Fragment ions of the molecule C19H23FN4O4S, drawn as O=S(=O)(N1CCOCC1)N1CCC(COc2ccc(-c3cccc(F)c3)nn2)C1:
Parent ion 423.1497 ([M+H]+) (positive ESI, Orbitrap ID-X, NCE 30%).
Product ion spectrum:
msms <- data.frame(Mz = c(55.0540, 67.0539, 82.0648, 84.0441, 84.0805, 86.0598, 86.0961, 132.0474, 146.0269, 148.0424, 169.1338, 179.0484, 191.0474, 191.0620, 233.0955, 336.0814),
  I = c(0.02, 0.06, 0.11, 0.78, 0.09, 0.11, 0.07, 0.04, 0.05, 0.08, 0.03, 1.00, 0.03, 0.04, 0.68, 0.16),
  label = c("C4H7+", "C5H7+", "C5H8N+", "C4H6NO+", "C5H10N+", "C4H8NO+", "C5H12N+", "C5H10NOS+", "C5H8NO2S+", "C5H10NO2S+", NA, "C5H11N2O3S+", NA, "C10H8FN2O+", "C9H17N2O3S+", "C15H15FN3O3S+"))
